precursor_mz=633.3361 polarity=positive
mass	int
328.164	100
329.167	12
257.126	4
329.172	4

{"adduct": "[2M+Na]+", "formula": "C16H23N3O3", "smiles": "CCNC(=O)N1CCN(C(=O)C(OC)c2ccccc2)CC1", "instrument": "Bruker timsTOF Pro 2", "collision_energy": "40 eV", "ccs": "250.0"}
